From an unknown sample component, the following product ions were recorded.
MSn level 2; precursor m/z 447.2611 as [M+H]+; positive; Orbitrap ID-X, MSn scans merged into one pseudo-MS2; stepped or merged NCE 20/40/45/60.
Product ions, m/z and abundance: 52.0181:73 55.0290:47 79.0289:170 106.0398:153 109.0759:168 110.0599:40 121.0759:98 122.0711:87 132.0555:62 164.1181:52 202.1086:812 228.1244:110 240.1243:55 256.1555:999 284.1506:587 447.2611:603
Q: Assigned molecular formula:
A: C24H30N8O
Q: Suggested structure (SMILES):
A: Cc1cc(C)n(-c2ccnc(N3CCC(C(=O)N4CCN(c5ccccn5)CC4)CC3)n2)n1
